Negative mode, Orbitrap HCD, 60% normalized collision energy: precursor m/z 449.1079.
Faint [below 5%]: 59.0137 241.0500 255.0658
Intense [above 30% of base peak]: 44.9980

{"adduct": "[M+HCOO]-", "formula": "C21H21FO5S", "smiles": "C1(CO)OC(c2ccc(F)c(Cc3cc4ccccc4s3)c2)C(O)C(O)C1O", "name": "Ipragliflozin"}
